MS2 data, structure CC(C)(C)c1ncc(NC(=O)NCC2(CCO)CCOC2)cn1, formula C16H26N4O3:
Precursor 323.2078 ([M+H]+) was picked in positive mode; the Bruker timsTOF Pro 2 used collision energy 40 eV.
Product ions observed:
178.098 : 100
163.075 : 9
152.119 : 9
137.095 : 2
CCS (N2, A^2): 183.5
